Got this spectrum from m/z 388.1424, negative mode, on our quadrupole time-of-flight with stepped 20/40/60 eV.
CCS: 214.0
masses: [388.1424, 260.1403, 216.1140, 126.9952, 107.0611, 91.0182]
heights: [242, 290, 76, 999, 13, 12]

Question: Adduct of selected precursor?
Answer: [M-H]-
Question: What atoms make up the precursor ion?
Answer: C20H23ClN3O3-
Question: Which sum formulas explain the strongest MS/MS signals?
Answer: 260.1403 C14H18N3O2-, 216.1140 C12H14N3O-, 126.9952 C6H4ClO-
Question: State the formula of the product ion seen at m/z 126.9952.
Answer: C6H4ClO-
Question: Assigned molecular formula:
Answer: C20H24ClN3O3
Question: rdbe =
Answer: 10
Question: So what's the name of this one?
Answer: rac-4-(2-chlorophenoxy)-1-[(5R,7S)-5,7-dimethyl-1H,4H,5H,7H-pyrano[3,4-c]pyrazole-3-carbonyl]piperidine
Question: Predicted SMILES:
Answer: CC1Cc2c(C(=O)N3CCC(Oc4ccccc4Cl)CC3)n[nH]c2C(C)O1
